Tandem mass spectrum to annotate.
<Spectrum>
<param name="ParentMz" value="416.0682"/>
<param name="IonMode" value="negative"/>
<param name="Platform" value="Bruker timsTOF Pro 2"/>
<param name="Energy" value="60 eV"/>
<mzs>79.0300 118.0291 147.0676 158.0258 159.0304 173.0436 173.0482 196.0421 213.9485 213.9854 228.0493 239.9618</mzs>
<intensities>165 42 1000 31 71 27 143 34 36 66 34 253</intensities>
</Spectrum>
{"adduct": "[M-H]-", "formula": "C19H17Cl2N5O2", "smiles": "Cc1nc2ccc(NC(=O)C3CCCN3C(=O)c3ccc(Cl)c(Cl)c3)cn2n1"}
